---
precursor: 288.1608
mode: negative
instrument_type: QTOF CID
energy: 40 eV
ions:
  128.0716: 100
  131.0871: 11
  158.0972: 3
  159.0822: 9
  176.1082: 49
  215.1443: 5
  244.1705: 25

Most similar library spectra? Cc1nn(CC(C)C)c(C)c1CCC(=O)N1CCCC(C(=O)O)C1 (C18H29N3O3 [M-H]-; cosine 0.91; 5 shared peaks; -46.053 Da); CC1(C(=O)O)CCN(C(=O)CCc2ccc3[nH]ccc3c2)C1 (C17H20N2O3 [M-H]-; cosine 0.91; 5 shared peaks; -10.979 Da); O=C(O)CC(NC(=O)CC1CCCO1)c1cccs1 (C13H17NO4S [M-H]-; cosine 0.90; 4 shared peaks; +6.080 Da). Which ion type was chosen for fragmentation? [M-H]-. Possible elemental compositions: C17H23NO3 (+1.0 ppm), C10H20FN7O2 (+6.3 ppm), C15H20FN5 (-7.6 ppm), C15H22F3NO (+9.4 ppm); 11 CHNOPSFCl formulas within 10 ppm. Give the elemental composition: C17H23NO3. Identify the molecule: 1-[3-(3,5-dimethylphenyl)propanoyl]piperidine-3-carboxylic acid. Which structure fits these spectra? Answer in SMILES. C1(C(=O)O)CCCN(C(=O)CCc2cc(C)cc(C)c2)C1.
